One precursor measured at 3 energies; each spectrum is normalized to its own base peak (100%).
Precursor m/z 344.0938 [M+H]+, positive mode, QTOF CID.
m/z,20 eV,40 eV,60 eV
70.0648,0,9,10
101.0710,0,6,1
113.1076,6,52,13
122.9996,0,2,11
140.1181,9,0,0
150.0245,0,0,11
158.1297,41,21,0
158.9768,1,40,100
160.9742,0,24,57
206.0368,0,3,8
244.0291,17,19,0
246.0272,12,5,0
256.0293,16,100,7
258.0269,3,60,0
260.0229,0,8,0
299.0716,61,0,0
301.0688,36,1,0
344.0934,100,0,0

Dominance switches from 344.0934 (C15H20Cl2N3O2+) to 158.9768 (C7H5Cl2+) across the collision energy range.
{"fragments": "299.0716 C14H17Cl2N2O+, 256.0293 C12H12Cl2NO+, 244.0291 C11H12Cl2NO+, 158.9768 C7H5Cl2+, 158.1297 C7H16N3O+, 122.9996 C7H4Cl+, 113.1076 C6H13N2+, 70.0648 C4H8N+", "formula": "C15H19Cl2N3O2", "smiles": "NC(=O)CN1CCCN(C(=O)Cc2ccc(Cl)c(Cl)c2)CC1"}
